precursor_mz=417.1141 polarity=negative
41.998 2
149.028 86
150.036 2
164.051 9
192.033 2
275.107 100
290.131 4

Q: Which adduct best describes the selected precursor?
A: [M-H]-
Q: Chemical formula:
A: C20H20ClFN4O3
Q: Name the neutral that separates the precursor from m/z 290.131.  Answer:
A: C5H2ClNO
Q: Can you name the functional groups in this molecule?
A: amide, methoxy, benzene ring, indole, piperidine, aryl fluoride, aryl chloride
Q: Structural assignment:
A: COc1ccc(F)c2[nH]c(C(=O)NC3CCN(C(=O)c4cc(Cl)c[nH]4)CC3)cc12
Q: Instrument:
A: Orbitrap ID-X
Q: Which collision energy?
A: NCE 60%
